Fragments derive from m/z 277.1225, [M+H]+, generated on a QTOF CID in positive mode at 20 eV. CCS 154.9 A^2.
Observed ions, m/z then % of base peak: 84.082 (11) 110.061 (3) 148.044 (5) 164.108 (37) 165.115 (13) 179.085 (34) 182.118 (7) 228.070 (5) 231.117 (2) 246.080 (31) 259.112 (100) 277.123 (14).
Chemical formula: C11H20N2O4S. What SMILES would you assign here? CNS(=O)(=O)C1CCCN(C(=O)C2(O)CCC2)C1.
